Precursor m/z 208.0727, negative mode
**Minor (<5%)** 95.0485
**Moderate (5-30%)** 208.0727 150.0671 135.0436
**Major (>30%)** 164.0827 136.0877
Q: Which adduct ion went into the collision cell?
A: [M-H]-
Q: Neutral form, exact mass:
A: 209.0800
Q: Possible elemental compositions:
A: C9H11N3O3 (-0.3 ppm), C7H13F2N3S (+0.7 ppm)
Q: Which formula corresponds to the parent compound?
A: C9H11N3O3
Q: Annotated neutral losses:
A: CO2 (carbon dioxide) to 164.0827
Q: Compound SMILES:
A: Cc1cc2n(n1)CCC(=O)N2CC(=O)O
Q: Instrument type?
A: Orbitrap ID-X
Q: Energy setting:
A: 20% (normalized)
